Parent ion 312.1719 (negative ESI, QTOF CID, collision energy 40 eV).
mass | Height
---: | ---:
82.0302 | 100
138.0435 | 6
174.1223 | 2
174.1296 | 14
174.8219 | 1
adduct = [M-H]-
formula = C18H23N3O2
smiles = o1nc(CNC(=O)C(c2cccnc2)C2CCCCC2)cc1C
